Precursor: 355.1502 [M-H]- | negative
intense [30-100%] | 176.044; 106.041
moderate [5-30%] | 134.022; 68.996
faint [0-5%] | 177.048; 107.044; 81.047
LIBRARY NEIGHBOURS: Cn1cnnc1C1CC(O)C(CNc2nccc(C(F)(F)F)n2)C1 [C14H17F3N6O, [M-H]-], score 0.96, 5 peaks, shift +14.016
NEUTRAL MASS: 356.1572
CANDIDATE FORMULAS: C15H19F3N6O (+0.7 ppm), C16H27ClF2O4 (+2.5 ppm), C17H20N6O3 (-6.2 ppm), C9H22ClFN10O2 (-7.0 ppm), C12H23F3N6OS (-8.8 ppm); 68 CHNOPSFCl formulas within 10 ppm
FORMULA: C15H19F3N6O
FRAGMENTS: 176.044 C6H5F3N3-; 106.041 C5H4N3-; 68.996 CF3-
SMILES: Cc1cc(C(F)(F)F)nc(NCC2CC(c3nncn3C)CC2O)n1
INSTRUMENT: Bruker timsTOF Pro 2
COLLISION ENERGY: 60 eV
CCS: 179.0
